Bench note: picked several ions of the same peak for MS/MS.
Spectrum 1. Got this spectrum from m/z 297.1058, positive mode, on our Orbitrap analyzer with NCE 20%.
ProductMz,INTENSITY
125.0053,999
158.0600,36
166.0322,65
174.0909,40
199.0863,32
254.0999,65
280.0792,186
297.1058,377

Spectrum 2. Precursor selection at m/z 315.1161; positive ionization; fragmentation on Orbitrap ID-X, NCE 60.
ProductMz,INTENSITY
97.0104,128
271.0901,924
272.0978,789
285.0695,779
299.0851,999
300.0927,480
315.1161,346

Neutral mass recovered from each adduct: 314.1091 from 297.1058 as [M+H-H2O]+, 314.1088 from 315.1161 as [M+H]+.
{"formula": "C17H18N2O2S", "fragments": "from the [M+H-H2O]+ precursor, 280.0792 C17H14NOS+; 174.0909 C11H12NO+; 166.0322 C8H8NOS+; 158.0600 C10H8NO+; 125.0053 C6H5OS+", "smiles": "Cc1csc(C(=O)NCC(O)c2cn(C)c3ccccc23)c1"}
